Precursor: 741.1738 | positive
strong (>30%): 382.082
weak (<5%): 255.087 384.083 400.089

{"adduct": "[2M+Na]+", "neutral_mass": "359.0924", "formula": "C19H18ClNO4", "instrument": "Bruker timsTOF Pro 2", "collision_energy": "20/40/60 eV combined", "ccs": "275.8"}
